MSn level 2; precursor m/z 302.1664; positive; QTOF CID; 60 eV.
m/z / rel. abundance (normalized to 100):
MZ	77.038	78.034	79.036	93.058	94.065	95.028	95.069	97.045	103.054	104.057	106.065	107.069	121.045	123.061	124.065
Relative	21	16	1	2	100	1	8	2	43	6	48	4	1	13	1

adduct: [M+H-2H2O]+
neutral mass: 337.1790
precursor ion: C20H20N3+
fragments: 106.065 C7H8N+; 103.054 C8H7+; 94.065 C6H8N+; 78.034 C5H4N+; 77.038 C6H5+
diagnostic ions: 77.038 = phenyl
formula: C20H23N3O2
rdbe: 11
groups: amide, benzene ring, pyrazole
smiles: O=C(c1c[nH]nc1C1CCOC1)N1Cc2ccccc2C2(CCC2)C1
